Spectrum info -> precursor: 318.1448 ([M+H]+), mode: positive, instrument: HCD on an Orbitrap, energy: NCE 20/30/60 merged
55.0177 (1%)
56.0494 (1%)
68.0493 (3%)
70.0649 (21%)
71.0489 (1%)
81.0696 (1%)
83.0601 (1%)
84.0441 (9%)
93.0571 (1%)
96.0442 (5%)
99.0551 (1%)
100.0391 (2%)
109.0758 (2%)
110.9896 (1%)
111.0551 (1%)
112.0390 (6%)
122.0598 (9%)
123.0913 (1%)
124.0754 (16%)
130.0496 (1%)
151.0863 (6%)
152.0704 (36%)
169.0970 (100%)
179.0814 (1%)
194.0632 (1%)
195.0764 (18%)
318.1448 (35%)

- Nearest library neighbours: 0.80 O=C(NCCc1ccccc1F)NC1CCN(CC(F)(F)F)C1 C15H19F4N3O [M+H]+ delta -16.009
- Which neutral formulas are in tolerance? C16H19N3O4 (-0.1 ppm), C13H23ClF3NO2 (+1.8 ppm), C12H26F2NO2PS (-4.6 ppm); 19 CHNOPSFCl formulas within 5 ppm
- What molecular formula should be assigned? C16H19N3O4
- Motif-indicating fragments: 70.0649 = pyrrolinium (proline/pyrrolidine immonium)
- What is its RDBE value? 9
- Substructures: imide; methoxy; urea; benzene ring
- Elucidated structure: COc1ccc(NC(=O)N2CC(CN3C(=O)CCC3=O)C2)cc1
